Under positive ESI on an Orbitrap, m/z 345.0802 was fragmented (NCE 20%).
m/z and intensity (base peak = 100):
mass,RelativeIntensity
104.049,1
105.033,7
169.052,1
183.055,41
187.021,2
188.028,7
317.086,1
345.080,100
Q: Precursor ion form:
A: [M+H]+
Q: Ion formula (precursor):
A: C19H13N4OS+
Q: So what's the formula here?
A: C19H12N4OS
Q: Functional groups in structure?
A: benzene ring; furan
Q: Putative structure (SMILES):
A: c1ccc(-c2ccc(-c3nn4c(-c5ccccc5)nnc4s3)o2)cc1
